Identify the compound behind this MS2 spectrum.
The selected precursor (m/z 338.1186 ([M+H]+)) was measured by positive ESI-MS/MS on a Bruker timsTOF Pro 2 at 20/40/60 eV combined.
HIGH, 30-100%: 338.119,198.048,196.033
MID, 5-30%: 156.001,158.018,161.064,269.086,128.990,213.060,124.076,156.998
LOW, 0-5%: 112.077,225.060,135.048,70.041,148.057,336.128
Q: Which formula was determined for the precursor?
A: C15H18ClFN5O+
Q: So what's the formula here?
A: C15H17ClFN5O
Q: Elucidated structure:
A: CC(C(=O)NC1CCN(c2ccc(F)c(Cl)c2)C1)n1cncn1
